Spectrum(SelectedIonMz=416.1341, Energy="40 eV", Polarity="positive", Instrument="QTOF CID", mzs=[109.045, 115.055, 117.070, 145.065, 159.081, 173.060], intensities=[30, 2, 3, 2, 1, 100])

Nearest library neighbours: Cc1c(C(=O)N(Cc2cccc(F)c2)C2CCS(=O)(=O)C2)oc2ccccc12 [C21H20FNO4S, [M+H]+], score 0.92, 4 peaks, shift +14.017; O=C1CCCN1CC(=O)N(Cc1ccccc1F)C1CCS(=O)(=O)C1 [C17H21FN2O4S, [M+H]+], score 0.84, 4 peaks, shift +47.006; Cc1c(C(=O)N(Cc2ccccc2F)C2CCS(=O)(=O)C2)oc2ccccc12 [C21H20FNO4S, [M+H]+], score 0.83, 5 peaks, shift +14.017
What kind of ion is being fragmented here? [M+H]+
Candidate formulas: C22H22FNO4S (+3.5 ppm), C10H22F5N7OS2 (+5.0 ppm), C12H23ClF5N5OS (+8.7 ppm), C10H26Cl2F2N7O2P (+9.0 ppm), C11H23F5N5O2PS (+9.2 ppm); 172 CHNOPSFCl formulas within 10 ppm
Molecular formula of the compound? C22H22FNO4S
Major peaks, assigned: 109.045 C7H6F+
Canonical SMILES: Cc1ccc2oc(C(=O)N(Cc3cccc(F)c3)C3CCS(=O)(=O)C3)c(C)c2c1
